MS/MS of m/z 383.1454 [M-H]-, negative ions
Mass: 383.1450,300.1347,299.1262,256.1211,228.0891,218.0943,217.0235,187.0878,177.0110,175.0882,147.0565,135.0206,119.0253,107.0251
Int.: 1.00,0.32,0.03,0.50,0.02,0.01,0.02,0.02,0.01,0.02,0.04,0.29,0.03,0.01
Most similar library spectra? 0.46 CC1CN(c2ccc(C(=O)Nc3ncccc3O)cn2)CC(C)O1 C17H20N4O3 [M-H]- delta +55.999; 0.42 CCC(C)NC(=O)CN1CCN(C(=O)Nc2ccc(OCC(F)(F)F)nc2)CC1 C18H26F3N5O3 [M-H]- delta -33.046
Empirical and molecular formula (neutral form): C16H19F3N6O2
Which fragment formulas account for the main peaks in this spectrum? 300.1347 C14H17F3N3O-; 147.0565 C8H7N2O-; 135.0206 C6H3N2O2-
Identify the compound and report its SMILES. O=C(Nc1ccc(OCC(F)(F)F)nc1)N1CCC(Cn2cncn2)CC1
Instrument: Bruker timsTOF Pro 2
Collision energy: stepped 20/40/60 eV
CCS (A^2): 196.2
